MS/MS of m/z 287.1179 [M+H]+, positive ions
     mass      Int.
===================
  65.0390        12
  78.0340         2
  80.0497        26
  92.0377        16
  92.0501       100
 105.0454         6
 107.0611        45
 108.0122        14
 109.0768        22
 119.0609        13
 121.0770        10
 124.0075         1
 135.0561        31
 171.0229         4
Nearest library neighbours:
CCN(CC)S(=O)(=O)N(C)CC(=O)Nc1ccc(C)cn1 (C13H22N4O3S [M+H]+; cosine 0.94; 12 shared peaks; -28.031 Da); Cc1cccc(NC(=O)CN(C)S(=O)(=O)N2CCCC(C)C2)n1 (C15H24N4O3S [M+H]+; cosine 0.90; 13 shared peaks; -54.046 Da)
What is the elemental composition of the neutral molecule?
C11H18N4O3S
Which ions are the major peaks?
135.0561 C7H7N2O+, 109.0768 C6H9N2+, 107.0611 C6H7N2+, 92.0501 C6H6N+, 80.0497 C5H6N+
Give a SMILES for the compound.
Cc1ccc(NC(=O)CN(C)S(=O)(=O)N(C)C)nc1
Instrument:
Bruker timsTOF Pro 2
Energy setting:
60 eV
Collision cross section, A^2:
161.3
